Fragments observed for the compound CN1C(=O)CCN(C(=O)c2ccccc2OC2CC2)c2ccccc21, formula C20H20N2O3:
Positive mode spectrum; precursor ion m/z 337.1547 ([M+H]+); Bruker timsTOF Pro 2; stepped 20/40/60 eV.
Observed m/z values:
(77.0391,19)(C6H5+)  (79.0547,6)(C6H7+)  (91.0547,32)(C7H7+)  (103.0547,6)(C8H7+)  (105.0340,11)(C7H5O+)  (105.0703,32)(C8H9+)  (115.0545,85)(C9H7+)  (117.0702,43)(C9H9+)  (133.0288,42)(C8H5O2+)  (133.0652,29)(C9H9O+)  (135.0920,11)(C8H11N2+)  (143.0494,7)(C10H7O+)  (147.0919,6)(C9H11N2+)  (161.0603,100)(C10H9O2+)  (175.1234,4)  (177.1026,12)(C10H13N2O+)  (217.1337,20)(C13H17N2O+)  (337.1557,11)(C20H21N2O3+)
Ion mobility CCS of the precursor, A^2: 177.4
